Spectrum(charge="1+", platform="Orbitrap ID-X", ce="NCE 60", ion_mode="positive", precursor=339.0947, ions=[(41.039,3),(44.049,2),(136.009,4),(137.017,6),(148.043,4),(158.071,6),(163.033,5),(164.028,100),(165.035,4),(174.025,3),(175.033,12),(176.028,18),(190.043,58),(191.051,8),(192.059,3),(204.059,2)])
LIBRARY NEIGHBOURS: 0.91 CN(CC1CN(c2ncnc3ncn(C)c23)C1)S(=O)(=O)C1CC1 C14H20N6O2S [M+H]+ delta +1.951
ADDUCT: [M+H]+
NEUTRAL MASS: 338.0871
FORMULA: C14H18N4O2S2
PRECURSOR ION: C14H19N4O2S2+
SMILES: O=S(=O)(C1CC1)N(C)CC1CN(c2ncnc3ccsc23)C1
